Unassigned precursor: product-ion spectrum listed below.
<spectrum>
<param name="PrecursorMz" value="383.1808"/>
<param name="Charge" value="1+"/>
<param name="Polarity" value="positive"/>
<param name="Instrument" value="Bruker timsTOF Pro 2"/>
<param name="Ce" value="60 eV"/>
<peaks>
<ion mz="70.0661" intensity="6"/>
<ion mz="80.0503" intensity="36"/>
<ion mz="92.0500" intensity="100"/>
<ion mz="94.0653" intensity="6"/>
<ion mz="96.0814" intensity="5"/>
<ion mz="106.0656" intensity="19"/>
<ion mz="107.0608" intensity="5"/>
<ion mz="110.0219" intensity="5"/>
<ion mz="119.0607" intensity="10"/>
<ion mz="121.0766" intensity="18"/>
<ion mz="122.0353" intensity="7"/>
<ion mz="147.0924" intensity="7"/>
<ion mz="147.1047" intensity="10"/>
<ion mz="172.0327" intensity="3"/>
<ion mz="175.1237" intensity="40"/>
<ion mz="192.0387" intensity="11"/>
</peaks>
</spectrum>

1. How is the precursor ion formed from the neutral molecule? [M+H]+
2. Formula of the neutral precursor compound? C17H21F3N6O
3. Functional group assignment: tertiary amine, urea, pyridine, piperidine, pyrazole, trifluoromethyl
4. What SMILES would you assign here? O=C(Nc1cnn(CC(F)(F)F)c1)NC1CCN(Cc2ccncc2)CC1
